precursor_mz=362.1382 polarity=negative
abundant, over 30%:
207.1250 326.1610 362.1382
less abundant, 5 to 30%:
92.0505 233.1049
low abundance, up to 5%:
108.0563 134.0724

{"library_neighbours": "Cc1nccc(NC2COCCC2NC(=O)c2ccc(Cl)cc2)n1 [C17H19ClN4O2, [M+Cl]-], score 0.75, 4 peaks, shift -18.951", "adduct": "[M+Cl]-", "formula": "C17H21N5O2", "fragments": "326.1610 C17H20N5O2-, 233.1049 C11H13N4O2-, 207.1250 C10H15N4O-", "neutral_losses": "ClH (hydrogen chloride) to 326.1610", "rdbe": "10", "smiles": "Cc1nccc(NC2COCCC2NC(=O)Cc2cccnc2)n1", "name": "N-[(3S,4S)-3-[(2-methylpyrimidin-4-yl)amino]oxan-4-yl]-2-(pyridin-3-yl)acetamide", "instrument": "Bruker timsTOF Pro 2", "collision_energy": "20/40/60 eV combined", "ccs": "185.9"}
